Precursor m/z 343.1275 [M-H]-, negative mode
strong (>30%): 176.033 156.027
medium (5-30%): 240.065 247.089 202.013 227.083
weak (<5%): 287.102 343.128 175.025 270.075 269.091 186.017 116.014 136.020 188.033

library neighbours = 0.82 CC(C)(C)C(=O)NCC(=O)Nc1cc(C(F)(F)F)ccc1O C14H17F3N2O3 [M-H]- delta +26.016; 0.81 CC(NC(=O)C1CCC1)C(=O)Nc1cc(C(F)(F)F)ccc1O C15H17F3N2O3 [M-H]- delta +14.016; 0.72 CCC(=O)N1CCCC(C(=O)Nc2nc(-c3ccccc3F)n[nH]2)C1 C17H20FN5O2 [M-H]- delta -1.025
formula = C16H19F3N2O3
precursor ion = C16H18F3N2O3-
name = N-[2-hydroxy-5-(trifluoromethyl)phenyl]-1-propanoylpiperidine-3-carboxamide
smiles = CCC(=O)N1CCCC(C(=O)Nc2cc(C(F)(F)F)ccc2O)C1
instrument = Bruker timsTOF Pro 2
collision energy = 40 eV
ccs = 180.0
